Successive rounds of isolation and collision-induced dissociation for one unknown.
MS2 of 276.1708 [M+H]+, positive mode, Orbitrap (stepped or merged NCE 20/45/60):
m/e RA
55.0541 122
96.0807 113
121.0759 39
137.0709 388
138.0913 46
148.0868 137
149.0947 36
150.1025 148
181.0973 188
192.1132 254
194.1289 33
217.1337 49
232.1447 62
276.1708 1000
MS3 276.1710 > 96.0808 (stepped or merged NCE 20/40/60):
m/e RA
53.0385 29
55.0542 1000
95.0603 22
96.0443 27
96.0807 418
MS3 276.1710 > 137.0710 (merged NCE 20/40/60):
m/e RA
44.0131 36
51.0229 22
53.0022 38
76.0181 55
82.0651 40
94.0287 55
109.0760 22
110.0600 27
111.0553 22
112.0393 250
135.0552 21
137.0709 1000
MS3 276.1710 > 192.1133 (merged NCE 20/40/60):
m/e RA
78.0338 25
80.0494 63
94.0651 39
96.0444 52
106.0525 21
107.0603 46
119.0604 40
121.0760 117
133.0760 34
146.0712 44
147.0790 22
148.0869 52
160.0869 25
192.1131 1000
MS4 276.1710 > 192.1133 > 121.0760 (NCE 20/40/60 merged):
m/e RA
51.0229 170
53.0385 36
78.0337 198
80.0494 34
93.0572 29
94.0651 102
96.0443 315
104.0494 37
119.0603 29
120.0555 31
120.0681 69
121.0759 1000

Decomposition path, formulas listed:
C15H22N3O2+ -(C9H12N2O2)-> C6H10N+
C15H22N3O2+ -(C8H13NO)-> C7H9N2O+
C15H22N3O2+ -(C5H8O)-> C10H14N3O+ -(C3H5NO)-> C7H9N2+
Which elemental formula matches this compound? C15H21N3O2. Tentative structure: C1CC1CC(=O)N(C)c1ccc(N2CCOCC2)nc1.
